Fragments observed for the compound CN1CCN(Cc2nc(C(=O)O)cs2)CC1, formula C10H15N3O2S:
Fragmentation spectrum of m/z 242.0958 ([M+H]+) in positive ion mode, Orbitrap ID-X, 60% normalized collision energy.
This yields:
abundant | 70.0648 [C4H8N+]
less abundant | 113.1070 [C6H13N2+],98.0836 [C5H10N2+],42.0337 [C2H4N+]
low abundance | 113.0053
